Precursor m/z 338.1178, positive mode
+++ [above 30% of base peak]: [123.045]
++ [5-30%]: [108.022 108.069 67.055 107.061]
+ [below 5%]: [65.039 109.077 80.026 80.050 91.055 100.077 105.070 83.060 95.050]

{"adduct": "[M+H]+", "neutral_mass": "337.1096", "formula": "C15H19N3O4S", "fragments": "123.045 C7H7O2+; 108.069 C6H8N2+; 107.061 C6H7N2+; 67.055 C5H7+; 65.039 C5H5+", "smiles": "CCc1ccc(C(=O)N2CCS(=O)(=O)CC2c2cnn(C)c2)o1", "name": "4-(5-ethylfuran-2-carbonyl)-3-(1-methyl-1H-pyrazol-4-yl)-1lambda6-thiomorpholine-1,1-dione", "instrument": "Bruker timsTOF Pro 2", "collision_energy": "60 eV", "ccs": "182.6"}
